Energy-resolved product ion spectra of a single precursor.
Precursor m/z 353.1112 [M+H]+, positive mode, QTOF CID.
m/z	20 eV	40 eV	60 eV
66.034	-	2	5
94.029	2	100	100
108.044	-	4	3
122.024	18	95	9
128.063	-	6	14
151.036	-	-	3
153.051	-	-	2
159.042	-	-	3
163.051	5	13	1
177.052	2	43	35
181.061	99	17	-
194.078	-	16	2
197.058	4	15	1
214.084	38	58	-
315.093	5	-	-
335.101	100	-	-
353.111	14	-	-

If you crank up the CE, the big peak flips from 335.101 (C17H14F3N2O2+) to 94.029 (C5H4NO+).
{"fragments": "335.101 C17H14F3N2O2+, 214.084 C11H11F3N+, 197.058 C11H8F3+, 194.078 C11H10F2N+, 181.061 C8H9N2O3+, 177.052 C11H7F2+, 163.051 C8H7N2O2+, 128.063 C10H8+", "formula": "C17H15F3N2O3", "smiles": "O=C(c1ncccc1O)N1CC(O)CC1c1ccc(C(F)(F)F)cc1"}
